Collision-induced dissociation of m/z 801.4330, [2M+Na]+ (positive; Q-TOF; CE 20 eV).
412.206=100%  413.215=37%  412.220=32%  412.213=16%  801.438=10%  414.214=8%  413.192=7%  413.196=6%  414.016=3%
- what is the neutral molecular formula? C23H27N5O
